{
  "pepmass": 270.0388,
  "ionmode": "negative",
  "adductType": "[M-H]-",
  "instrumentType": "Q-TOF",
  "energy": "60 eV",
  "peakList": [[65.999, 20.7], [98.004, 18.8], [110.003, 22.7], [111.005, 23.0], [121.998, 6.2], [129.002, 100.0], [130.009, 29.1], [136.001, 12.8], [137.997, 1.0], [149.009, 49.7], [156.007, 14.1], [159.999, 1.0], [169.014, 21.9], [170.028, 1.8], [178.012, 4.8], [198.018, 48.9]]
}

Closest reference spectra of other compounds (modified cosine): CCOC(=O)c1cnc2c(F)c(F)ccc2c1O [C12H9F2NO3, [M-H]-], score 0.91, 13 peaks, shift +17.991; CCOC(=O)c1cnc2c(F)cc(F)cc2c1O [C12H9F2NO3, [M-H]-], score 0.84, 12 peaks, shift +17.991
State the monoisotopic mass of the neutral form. 271.0456
State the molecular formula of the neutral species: C12H8F3NO3
PRECURSOR_FORMULA: C12H7F3NO3-
Anyone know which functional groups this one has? ester; benzene ring; pyridine; aryl fluoride
In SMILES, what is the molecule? CCOC(=O)c1c[nH]c2c(F)c(F)c(F)cc2c1=O
